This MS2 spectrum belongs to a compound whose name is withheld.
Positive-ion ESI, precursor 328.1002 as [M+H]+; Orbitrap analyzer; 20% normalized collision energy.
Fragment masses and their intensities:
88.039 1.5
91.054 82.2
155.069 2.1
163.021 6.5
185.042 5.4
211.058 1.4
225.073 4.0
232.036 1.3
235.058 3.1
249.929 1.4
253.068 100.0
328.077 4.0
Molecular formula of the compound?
C18H17NO3S
Which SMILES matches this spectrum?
O=C(COCc1ccccc1)NCc1cc(-c2ccoc2)cs1
